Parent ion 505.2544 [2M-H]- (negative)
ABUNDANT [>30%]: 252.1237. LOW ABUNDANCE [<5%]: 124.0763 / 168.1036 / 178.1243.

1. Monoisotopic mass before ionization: 253.1314
2. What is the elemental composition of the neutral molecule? C13H19NO4
3. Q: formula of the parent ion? C26H37N2O8-
4. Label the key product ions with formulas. 252.1237 C13H18NO4-; 168.1036 C9H14NO2-; 124.0763 C7H10NO-
5. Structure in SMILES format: O=C(O)C1CC1C(=O)N(CC1CCOC1)C1CC1
6. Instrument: Bruker timsTOF Pro 2
7. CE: 40 eV
8. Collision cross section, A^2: 218.3
